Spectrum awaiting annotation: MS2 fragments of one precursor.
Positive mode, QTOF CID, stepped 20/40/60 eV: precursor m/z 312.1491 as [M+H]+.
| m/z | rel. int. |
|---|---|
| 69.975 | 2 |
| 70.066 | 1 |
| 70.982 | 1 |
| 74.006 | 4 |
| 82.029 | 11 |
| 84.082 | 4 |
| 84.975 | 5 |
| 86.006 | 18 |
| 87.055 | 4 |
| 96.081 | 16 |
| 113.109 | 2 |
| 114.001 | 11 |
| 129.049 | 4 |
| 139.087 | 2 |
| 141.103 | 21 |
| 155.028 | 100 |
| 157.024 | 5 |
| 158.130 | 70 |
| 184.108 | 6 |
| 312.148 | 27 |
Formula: C13H21N5O2S
Rdbe: 6
Groups: amide, tertiary amine, piperidine
Smiles: CNc1snc(C)c1C(=O)NC1CCN(CC(N)=O)CC1
